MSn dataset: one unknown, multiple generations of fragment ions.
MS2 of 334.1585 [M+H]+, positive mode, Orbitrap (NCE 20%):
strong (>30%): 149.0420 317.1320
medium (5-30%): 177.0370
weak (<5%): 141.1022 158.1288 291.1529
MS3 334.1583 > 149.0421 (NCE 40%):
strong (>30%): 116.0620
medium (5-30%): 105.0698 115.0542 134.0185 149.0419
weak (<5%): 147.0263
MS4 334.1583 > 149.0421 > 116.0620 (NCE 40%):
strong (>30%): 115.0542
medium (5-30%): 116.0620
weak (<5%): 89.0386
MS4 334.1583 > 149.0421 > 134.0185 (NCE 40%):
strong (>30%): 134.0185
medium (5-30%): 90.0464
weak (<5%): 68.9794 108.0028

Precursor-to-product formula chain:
C17H24N3O2S+ -(C8H15N3O2)-> C9H9S+ -(HS)-> C9H8+
C17H24N3O2S+ -(C8H15N3O2)-> C9H9S+ -(CH3)-> C8H6S+
Empirical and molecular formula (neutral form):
C17H23N3O2S
SMILES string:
NC(=O)NCC1CCCN(C(=O)C2CCSc3ccccc32)C1
